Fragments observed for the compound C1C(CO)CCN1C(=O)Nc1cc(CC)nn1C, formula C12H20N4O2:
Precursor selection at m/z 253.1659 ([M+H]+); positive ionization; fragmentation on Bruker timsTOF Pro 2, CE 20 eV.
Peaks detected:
TALL, 30-100%: 152.0826 [C7H10N3O+]
MEDIUM, 5-30%: 102.0918 [C5H12NO+], 253.1667 [C12H21N4O2+]
